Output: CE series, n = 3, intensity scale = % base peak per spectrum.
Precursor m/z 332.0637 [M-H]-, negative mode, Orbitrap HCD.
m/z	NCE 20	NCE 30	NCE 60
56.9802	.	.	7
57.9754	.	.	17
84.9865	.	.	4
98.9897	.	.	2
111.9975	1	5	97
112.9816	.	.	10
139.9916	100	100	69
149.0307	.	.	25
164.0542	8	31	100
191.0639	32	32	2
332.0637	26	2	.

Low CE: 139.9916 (C4H2N3OS-) most intense. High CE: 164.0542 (C9H10NS-) most intense.
1. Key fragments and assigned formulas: 191.0639 C10H11N2S-; 164.0542 C9H10NS-; 149.0307 C8H7NS-; 139.9916 C4H2N3OS-; 111.9975 C3H2N3S-; 57.9754 CNS-
2. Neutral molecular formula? C14H15N5OS2
3. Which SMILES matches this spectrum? CC1CCc2c(sc(NC(=O)CSc3ncn[nH]3)c2C#N)C1
